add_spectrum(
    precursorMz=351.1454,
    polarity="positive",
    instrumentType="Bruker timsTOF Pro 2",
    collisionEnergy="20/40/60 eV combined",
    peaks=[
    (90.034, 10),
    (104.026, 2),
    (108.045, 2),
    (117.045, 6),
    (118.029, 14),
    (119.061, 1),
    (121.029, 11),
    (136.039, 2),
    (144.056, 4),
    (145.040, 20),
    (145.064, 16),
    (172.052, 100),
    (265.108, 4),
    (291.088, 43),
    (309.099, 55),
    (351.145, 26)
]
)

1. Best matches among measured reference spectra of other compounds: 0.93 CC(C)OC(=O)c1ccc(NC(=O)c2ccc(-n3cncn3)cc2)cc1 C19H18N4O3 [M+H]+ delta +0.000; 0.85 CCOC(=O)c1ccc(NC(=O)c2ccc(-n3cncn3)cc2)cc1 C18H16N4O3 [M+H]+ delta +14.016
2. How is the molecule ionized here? [M+H]+
3. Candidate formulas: C19H18N4O3 (+0.7 ppm), C13H25F3O5S (+1.8 ppm), C14H26F4OS2 (+5.7 ppm), C11H25ClF2N4O2S (+7.5 ppm), C17H17F3N4O (+7.6 ppm); 76 CHNOPSFCl formulas within 10 ppm
4. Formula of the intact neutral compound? C19H18N4O3
5. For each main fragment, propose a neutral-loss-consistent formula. 309.099 C16H13N4O3+; 291.088 C16H11N4O2+; 172.052 C9H6N3O+; 145.064 C10H9O+; 118.029 C7H4NO+
6. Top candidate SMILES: CCCOC(=O)c1ccc(NC(=O)c2ccc(-n3cncn3)cc2)cc1
7. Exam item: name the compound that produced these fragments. propyl 4-[4-(1H-1,2,4-triazol-1-yl)benzamido]benzoate
